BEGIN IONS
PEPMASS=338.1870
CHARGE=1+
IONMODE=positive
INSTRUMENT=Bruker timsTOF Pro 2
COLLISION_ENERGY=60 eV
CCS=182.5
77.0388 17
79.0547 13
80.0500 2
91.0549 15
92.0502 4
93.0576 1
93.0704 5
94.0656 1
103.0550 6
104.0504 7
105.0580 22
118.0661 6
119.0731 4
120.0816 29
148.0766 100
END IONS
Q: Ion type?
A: [M+H]+
Q: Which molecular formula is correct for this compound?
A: C20H23N3O2
Q: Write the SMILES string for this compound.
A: Cc1ccccc1C1C(=O)NCCN1C(=O)c1ccc(N(C)C)cc1
